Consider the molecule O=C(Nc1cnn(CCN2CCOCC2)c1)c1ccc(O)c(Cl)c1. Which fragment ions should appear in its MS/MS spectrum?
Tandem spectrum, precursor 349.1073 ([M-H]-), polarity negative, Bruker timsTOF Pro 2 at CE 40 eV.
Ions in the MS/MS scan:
mz,intensity
125.987,9
126.995,100
153.982,7
236.024,3
248.024,18
349.109,37
